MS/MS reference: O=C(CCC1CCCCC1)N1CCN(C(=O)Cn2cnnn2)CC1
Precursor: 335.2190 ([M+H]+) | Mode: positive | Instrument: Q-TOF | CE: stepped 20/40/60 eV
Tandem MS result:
mass/charge	norm. int.	Annotation
169.1094	100.0
85.0762	47.1	C4H9N2+
121.1018	45.6	C9H13+
141.1141	34.8
93.0701	26.0	C7H9+
79.0544	26.0	C6H7+
112.0873	19.7
99.0923	17.2	C5H11N2+
307.2135	15.8
197.1155	11.1	C7H13N6O+
77.0387	10.4	C6H5+
335.2194	10.0	C16H27N6O2+
279.2191	8.9
95.0860	8.7	C7H11+
83.0604	7.6	C4H7N2+
127.0868	7.5	C6H11N2O+
250.1928	7.2
152.0825	6.8
142.0982	5.8
91.0545	5.5	C7H7+
Ion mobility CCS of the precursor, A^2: 180.3
